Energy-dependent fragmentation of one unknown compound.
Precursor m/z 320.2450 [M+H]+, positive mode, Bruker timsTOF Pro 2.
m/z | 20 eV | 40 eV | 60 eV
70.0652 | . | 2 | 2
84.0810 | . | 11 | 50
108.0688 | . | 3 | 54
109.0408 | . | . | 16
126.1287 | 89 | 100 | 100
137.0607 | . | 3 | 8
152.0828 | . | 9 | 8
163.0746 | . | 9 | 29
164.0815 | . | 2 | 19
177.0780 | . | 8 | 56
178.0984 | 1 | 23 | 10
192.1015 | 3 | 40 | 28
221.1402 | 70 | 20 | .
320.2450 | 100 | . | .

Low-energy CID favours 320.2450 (C17H30N5O+), whereas high-energy CID favours 126.1287 (C8H16N+).
Fragment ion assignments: 221.1402 C11H17N4O+; 192.1015 C9H12N4O+; 178.0984 C9H12N3O+; 177.0780 C8H9N4O+; 164.0815 C8H10N3O+; 163.0746 C8H9N3O+; 126.1287 C8H16N+; 109.0408 C5H5N2O+
Molecular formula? C17H29N5O
What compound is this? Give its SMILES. C1CN(CCN2CCC(C)CC2)CCN1c1cncc(OC)n1
